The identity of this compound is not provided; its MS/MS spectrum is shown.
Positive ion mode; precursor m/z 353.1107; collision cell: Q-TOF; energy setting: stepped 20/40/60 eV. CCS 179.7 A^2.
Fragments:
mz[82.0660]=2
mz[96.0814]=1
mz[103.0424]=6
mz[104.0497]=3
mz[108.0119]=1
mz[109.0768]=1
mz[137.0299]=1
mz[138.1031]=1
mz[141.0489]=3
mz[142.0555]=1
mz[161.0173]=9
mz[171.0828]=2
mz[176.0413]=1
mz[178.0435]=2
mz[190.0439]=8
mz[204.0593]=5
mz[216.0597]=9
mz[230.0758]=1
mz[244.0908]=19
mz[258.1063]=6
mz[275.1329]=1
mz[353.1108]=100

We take [M+H]+, so the intact neutral weighs 353.1107 - 1.0073 = 352.1034 Da.
Of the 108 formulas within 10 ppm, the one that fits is C15H20N4O2S2 (+1.9 ppm, RDBE 8).
Explaining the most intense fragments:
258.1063 C14H16N3S+, loss of CH5NO2S
244.0908 C13H14N3S+, loss of C2H7NO2S
216.0597 C11H10N3S+, loss of C4H11NO2S
204.0593 C10H10N3S+, loss of C5H11NO2S
190.0439 C9H8N3S+, loss of C6H13NO2S
161.0173 C8H5N2S+, loss of C7H16N2O2S
Candidate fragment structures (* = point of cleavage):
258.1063 *CC1CCCN(c2nnc(-c3ccccc3)s2)C1
244.0908 *C1CCCN(c2nnc(-c3ccccc3)s2)C1
161.0173 *c1nnc(-c2ccccc2)s1
Formula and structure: C15H20N4O2S2; CS(=O)(=O)NCC1CCCN(c2nnc(-c3ccccc3)s2)C1
